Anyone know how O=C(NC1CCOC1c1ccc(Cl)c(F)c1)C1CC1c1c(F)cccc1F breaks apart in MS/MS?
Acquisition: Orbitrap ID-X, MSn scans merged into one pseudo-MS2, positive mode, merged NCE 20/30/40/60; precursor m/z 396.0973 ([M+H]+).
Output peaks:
(127.0354,100%); (133.0448,51%); (153.0511,61%); (181.0461,80%); (189.0459,16%); (198.0481,17%); (206.0726,16%); (216.0589,43%)
